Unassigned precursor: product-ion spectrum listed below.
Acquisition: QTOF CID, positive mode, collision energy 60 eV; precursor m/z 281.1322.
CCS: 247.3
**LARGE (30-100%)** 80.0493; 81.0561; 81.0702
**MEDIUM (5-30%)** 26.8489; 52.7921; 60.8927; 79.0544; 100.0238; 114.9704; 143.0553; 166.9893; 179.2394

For [M+H]+ the neutral molecule weighs 281.1322 - 1.0073 = 280.1249.
formula_candidates=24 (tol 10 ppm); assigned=C14H20N2O2S; error=+1.3 ppm; rdbe=6
Fragments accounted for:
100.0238 C4H6NS+, loss of C10H15NO2
81.0702 C6H9+, loss of C8H12N2O2S
79.0544 C6H7+, loss of C8H14N2O2S
Rough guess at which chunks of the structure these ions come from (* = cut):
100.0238 *Nc1ccc(*)s1
Annotated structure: 1-[3-(hydroxymethyl)bicyclo[2.2.1]heptan-2-yl]-3-(5-methylthiophen-2-yl)urea (C14H20N2O2S), Cc1ccc(NC(=O)NC2C3CCC(C3)C2CO)s1
